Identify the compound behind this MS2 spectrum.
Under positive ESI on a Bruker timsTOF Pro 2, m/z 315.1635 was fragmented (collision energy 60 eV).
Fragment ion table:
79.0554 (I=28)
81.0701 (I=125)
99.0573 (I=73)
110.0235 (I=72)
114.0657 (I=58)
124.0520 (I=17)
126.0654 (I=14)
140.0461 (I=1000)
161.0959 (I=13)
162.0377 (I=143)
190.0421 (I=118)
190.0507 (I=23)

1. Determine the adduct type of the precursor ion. [M+H-H2O]+
2. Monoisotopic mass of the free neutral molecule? 332.1660
3. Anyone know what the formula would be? C14H22F2N4O3
4. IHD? 5
5. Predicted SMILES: C1CCCCC(O)(CNC(=O)Nc2cc(OC(F)F)n(C)n2)C1
